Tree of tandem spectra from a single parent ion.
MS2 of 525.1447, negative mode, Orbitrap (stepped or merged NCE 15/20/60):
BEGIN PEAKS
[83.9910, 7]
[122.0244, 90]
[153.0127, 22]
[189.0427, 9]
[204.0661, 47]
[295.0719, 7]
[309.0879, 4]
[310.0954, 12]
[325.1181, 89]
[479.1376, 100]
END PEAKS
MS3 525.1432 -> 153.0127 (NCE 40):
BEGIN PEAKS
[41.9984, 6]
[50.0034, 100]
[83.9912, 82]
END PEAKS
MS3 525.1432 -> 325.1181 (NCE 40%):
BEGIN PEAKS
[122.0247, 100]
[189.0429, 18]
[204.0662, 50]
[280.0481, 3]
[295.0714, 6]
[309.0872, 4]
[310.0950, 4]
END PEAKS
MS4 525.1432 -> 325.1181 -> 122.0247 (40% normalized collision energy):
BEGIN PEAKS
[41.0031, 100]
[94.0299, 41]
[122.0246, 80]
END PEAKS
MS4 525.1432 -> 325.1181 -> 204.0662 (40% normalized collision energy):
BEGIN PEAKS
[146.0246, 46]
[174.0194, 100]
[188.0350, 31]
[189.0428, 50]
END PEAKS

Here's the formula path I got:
C25H25N4O7S- -(C19H20N2O6)-> C6H5N2OS-
1. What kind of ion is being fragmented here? [M+HCOO]-
2. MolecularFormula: C24H24N4O5S
3. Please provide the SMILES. COc1cc(Oc2ccnc3cc(OC)c(OC)cc23)ccc1NC(=O)NC(C)c1nccs1
